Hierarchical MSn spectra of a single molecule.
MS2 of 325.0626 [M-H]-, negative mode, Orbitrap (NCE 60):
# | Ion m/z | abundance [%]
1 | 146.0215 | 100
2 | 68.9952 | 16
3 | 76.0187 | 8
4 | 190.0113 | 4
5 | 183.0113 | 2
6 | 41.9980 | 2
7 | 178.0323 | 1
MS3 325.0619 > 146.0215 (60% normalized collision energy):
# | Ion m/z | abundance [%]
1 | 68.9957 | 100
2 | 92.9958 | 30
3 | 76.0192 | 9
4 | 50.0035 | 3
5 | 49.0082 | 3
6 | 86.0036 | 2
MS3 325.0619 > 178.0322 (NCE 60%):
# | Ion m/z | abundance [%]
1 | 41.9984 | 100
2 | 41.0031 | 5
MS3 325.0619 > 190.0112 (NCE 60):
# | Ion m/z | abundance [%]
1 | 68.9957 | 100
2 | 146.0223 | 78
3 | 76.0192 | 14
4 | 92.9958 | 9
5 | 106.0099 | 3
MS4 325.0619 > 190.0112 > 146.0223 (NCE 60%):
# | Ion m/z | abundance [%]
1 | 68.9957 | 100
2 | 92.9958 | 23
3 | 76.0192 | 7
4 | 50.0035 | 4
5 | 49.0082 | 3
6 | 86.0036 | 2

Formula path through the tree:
C15H12F3N2OS- -(C9H9NOS)-> C6H3F3N-
C15H12F3N2OS- -(C6H4F3N)-> C9H8NOS-
Provide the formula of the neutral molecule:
C15H13F3N2OS
Enter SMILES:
s1ccc(C2(CNC(=O)c3ccc(C(F)(F)F)nc3)CC2)c1
